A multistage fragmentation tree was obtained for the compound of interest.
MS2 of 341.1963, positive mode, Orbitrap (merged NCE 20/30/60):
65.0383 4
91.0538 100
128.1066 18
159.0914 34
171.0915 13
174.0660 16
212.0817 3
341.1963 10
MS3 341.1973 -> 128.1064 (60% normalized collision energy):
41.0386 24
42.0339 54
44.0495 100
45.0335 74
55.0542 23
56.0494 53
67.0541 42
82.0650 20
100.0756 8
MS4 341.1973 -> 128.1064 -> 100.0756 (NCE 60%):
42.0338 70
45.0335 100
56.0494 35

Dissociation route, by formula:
C19H25N4O2+ -(C12H11N3O)-> C7H14NO+ -(C2H4)-> C5H10NO+
{"adduct": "[M+H]+", "formula": "C19H24N4O2", "smiles": "O=C(NCc1cnn(Cc2ccccc2)c1)N1CCOCC2(CC2)C1", "name": "N-[(1-benzyl-1H-pyrazol-4-yl)methyl]-5-oxa-8-azaspiro[2.6]nonane-8-carboxamide"}
